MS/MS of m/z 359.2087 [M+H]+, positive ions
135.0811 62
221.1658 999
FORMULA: C19H26N4O3
SMILES: C1CN(C(=O)NCc2cc(C)on2)CCN1CCc1ccc(OC)cc1
INSTRUMENT: Bruker timsTOF Pro 2
COLLISION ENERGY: 20 eV
CCS: 183.4
